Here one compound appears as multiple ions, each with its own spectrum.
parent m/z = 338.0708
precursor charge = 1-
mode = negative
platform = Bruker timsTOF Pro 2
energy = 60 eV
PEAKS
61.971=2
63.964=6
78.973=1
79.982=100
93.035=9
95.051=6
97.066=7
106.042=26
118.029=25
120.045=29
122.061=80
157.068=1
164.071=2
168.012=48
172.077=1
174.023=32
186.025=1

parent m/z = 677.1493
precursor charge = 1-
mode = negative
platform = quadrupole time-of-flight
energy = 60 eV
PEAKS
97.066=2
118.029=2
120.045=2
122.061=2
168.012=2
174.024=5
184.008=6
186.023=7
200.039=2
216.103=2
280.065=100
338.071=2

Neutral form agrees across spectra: 339.0781 from 338.0708 as [M-H]-; 339.0783 from 677.1493 as [2M-H]-.
Formula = C15H17NO6S
Fragments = from the [M-H]- precursor, 174.023 C6H8NO3S-, 168.012 C7H6NO2S-, 122.061 C7H8NO-, 120.045 C7H6NO-, 79.982 H2NO2S-
Smiles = Cc1cc(S(=O)(=O)NCc2cccc(OCC(=O)O)c2)c(C)o1
